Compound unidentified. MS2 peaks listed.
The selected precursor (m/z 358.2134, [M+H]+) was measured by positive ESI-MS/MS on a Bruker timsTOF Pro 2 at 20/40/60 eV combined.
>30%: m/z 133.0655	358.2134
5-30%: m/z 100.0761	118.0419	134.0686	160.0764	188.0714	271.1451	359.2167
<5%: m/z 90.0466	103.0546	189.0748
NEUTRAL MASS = 357.2052
PRECURSOR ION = C20H28N3O3+
FRAGMENTS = 188.0714 C11H10NO2+; 160.0764 C10H10NO+; 100.0761 C5H10NO+
DIAGNOSTIC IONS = 100.0761 = methylene-morpholinium
FORMULA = C20H27N3O3
RDBE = 9
GROUPS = methoxy; tertiary amine; benzene ring; morpholine; pyrrolidine
SMILES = COc1ccc(-c2nc(CN3CCC(CN4CCOCC4)C3)co2)cc1
